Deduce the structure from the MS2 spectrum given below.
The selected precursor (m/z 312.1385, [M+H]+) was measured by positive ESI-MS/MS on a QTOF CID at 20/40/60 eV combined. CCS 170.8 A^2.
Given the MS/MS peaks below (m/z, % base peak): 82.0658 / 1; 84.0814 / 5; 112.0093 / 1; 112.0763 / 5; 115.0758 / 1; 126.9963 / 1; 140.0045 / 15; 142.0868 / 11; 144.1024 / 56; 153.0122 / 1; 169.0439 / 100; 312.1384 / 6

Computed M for [M+H]+: 312.1385 - 1.0073 = 311.1312
33 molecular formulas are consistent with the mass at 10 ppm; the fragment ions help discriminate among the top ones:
C14H21N3O3S +2.8 ppm, 100%
C13H23ClFNO4 +4.0 ppm, 100%
C12H23FNO5P +4.6 ppm, 42%
C8H22N7O2PS +6.1 ppm, 99%
C9H19F2N7OS -8.9 ppm, 65%
Equal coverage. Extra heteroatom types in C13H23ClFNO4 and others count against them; C14H21N3O3S stands (+2.8 ppm, RDBE 6).
Breaking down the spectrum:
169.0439 C7H9N2OS+, loss of C7H13NO2
144.1024 C7H14NO2+, loss of C7H8N2OS
142.0868 C7H12NO2+, loss of C7H10N2OS
140.0045 C5H4N2OS+, loss of C9H18NO2
84.0814 C5H10N+, loss of C9H12N2O3S; tetrahydropyridinium (piperidine type)
Annotation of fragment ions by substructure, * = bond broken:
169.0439 *C(=O)Nc1nc(CCC)cs1
144.1024 *N1CCCC(C(=O)OC)C1
142.0868 *N1CCCC(C(=O)OC)C1
140.0045 *Cc1csc(NC(*)=O)n1
Hence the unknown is COC(=O)C1CCCN(C(=O)Nc2nc(CCC)cs2)C1, corresponding to C14H21N3O3S.
